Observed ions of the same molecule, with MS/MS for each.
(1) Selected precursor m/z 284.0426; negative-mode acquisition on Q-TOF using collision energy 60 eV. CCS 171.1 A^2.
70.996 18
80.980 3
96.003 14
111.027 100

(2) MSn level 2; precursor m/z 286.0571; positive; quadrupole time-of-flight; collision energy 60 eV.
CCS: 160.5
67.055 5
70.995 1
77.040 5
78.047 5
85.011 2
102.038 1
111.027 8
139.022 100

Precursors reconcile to 285.0499 from 284.0426 as [M-H]-, 285.0498 from 286.0571 as [M+H]+.
Formula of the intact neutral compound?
C12H15NO3S2
Label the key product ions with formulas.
from the [M-H]- precursor, 111.027 C6H7S-; 96.003 C5H4S-; 80.980 C4HS-; 70.996 C3H3S-
Elucidated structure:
Cc1cc(C(=O)NC2(C(=O)O)CCSC2)sc1C
